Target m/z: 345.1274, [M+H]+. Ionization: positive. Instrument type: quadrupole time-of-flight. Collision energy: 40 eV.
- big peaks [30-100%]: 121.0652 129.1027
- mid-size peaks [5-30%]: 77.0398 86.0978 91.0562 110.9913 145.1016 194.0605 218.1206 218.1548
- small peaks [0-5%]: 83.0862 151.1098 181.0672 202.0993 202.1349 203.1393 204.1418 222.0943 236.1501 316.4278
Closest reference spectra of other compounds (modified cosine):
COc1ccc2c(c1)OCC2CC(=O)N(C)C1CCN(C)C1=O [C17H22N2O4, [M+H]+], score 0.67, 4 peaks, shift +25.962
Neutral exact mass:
344.1195
Formula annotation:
C18H20N2O3S
Which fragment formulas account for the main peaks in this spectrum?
121.0652 C8H9O+, 110.9913 C5H3OS+, 77.0398 C6H5+
Which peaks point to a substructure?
77.0398 = phenyl
What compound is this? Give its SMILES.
CC(NC(=O)c1cccs1)c1ccc(OCC(=O)NC2CC2)cc1
What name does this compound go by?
N-(1-{4-[(cyclopropylcarbamoyl)methoxy]phenyl}ethyl)thiophene-2-carboxamide
